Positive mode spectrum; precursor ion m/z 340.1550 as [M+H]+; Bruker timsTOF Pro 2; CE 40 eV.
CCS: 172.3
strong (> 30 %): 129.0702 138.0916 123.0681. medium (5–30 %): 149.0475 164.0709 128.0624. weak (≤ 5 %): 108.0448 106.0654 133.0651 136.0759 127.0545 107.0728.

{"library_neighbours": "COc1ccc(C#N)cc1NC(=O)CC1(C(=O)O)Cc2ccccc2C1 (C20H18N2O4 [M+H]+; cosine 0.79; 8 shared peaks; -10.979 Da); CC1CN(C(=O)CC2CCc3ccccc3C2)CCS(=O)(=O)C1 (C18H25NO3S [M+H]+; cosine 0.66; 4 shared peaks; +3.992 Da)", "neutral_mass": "339.1471", "formula": "C20H21NO4", "groups": "carboxylic acid, amide, methoxy, benzene ring", "smiles": "COc1ccccc1N(C)C(=O)CC1(C(=O)O)Cc2ccccc2C1", "name": "2-{[(2-methoxyphenyl)(methyl)carbamoyl]methyl}-2,3-dihydro-1H-indene-2-carboxylic acid"}
